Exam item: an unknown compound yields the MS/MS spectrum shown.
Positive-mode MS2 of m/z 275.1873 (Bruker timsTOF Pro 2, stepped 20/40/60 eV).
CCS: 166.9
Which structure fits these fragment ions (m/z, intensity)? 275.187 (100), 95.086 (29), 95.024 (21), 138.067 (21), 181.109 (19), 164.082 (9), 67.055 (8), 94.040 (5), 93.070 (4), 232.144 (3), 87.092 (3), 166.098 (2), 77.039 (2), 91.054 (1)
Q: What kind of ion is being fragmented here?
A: [M+H]+
Q: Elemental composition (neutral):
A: C15H22N4O
Q: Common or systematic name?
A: 1-{bicyclo[2.2.1]heptan-2-yl}-4-(1H-pyrazole-3-carbonyl)piperazine
Q: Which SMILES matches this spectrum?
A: O=C(c1cc[nH]n1)N1CCN(C2CC3CCC2C3)CC1
